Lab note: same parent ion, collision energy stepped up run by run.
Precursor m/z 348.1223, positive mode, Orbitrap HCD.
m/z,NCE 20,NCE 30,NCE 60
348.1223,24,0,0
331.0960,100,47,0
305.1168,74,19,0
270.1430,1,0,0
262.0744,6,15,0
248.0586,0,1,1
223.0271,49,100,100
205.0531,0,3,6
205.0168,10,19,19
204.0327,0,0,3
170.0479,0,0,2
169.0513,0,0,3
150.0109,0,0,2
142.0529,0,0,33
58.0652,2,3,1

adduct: [M+H]+
fragments: 331.0960 C16H16ClN4O2+; 305.1168 C15H18ClN4O+; 262.0744 C13H13ClN3O+; 205.0168 C10H6ClN2O+; 142.0529 C9H6N2+
formula: C16H18ClN5O2
smiles: NC(=O)N1CCCN(C(=O)c2ccn(-c3ccc(Cl)cc3)n2)CC1
name: 4-[1-(4-chlorophenyl)-1H-pyrazole-3-carbonyl]-1,4-diazepane-1-carboxamide
